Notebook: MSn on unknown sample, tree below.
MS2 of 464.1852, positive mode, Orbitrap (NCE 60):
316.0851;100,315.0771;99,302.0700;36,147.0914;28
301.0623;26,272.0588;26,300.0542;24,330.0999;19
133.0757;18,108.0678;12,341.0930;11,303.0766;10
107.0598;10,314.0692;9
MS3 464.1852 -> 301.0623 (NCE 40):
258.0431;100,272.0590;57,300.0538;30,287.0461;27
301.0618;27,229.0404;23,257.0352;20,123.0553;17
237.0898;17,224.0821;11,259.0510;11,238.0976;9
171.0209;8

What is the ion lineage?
C25H27ClN5O2+ -(C10H15N2)-> C15H12ClN3O2+
Identify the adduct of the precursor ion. [M+H]+
Which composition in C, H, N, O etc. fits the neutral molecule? C25H26ClN5O2
Class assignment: Organoheterocyclic compounds > Azoles > Imidazoles
Give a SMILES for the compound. COc1cc(OC)c(-c2cn3ccc(N4CCC(NCc5ccncc5)C4)cc3n2)cc1Cl
